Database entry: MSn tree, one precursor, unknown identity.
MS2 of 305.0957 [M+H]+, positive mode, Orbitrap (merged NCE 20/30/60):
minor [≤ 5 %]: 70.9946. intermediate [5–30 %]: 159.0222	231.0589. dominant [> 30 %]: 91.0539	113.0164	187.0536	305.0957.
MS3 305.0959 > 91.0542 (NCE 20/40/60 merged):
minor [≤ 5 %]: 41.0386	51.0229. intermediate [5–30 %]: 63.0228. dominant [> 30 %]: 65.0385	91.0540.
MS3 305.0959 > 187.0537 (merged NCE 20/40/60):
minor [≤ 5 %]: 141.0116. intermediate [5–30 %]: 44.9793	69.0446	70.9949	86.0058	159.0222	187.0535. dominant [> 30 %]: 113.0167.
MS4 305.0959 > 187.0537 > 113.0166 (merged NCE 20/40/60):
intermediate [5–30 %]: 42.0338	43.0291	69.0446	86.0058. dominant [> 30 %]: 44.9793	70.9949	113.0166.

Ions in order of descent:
C15H17N2O3S+ -(C8H10N2O3S)-> C7H7+
C15H17N2O3S+ -(C8H6O)-> C7H11N2O2S+ -(C3H6O2)-> C4H5N2S+
{"formula": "C15H16N2O3S", "smiles": "CCOC(=O)Cc1csc(NC(=O)Cc2ccccc2)n1", "name": "ethyl 2-[2-(2-phenylacetamido)-1,3-thiazol-4-yl]acetate"}
